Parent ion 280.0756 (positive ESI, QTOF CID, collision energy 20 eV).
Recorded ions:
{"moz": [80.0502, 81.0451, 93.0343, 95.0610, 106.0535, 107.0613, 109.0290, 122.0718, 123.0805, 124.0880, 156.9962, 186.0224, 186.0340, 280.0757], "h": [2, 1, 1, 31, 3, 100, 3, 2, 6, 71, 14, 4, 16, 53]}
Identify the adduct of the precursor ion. [M+H]+. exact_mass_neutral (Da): 279.0678. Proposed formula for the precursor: C12H14N3O3S+. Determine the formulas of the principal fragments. 124.0880 C6H10N3+, 107.0613 C6H7N2+, 95.0610 C5H7N2+. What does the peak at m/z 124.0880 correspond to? C6H10N3+. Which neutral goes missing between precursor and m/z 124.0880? C6H4O3S. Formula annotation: C12H13N3O3S. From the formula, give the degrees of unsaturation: 8. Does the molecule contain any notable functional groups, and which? phenol; sulfonamide; benzene ring; pyrazole. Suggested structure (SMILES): O=S(=O)(c1ccccc1O)N1CC(c2cc[nH]n2)C1.
